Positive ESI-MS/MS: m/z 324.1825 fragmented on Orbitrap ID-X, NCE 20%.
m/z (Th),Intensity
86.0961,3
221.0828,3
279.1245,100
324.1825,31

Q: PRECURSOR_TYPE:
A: [M+H]+
Q: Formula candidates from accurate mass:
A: C15H30FNOS2 (-0.2 ppm), C15H22FN5O2 (-1.6 ppm), C18H21N5O (+1.9 ppm); 11 CHNOPSFCl formulas within 5 ppm
Q: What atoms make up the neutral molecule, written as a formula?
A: C18H21N5O
Q: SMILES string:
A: CC(CN(C)C)NC(=O)c1cccc2[nH]c(-c3ccncc3)nc12
